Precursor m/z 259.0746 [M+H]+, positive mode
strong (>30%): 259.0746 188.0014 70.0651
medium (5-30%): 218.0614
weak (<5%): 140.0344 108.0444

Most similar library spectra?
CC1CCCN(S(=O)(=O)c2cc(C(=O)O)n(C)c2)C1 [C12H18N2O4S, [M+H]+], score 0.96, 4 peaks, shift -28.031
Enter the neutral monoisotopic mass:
258.0674
Identify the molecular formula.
C10H14N2O4S
What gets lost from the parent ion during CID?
C4H9N (pyrrolidine) to 188.0014
Any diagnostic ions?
70.0651 = pyrrolinium (proline/pyrrolidine immonium)
Connectivity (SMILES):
c1c(S(=O)(=O)N2CCCC2)cn(C)c1C(=O)O
Instrument:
Orbitrap ID-X
Which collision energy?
NCE 20
